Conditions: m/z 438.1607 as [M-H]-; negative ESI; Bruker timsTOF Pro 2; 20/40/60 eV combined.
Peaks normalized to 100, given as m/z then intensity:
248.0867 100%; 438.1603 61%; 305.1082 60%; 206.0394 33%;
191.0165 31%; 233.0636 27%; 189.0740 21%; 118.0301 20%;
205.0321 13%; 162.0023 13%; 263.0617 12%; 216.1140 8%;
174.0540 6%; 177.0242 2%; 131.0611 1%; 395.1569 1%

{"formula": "C22H25N5O3S", "smiles": "COc1ccc(-c2nnc(SCC(=O)NC(=O)NCc3ccccc3)n2C(C)C)cc1"}
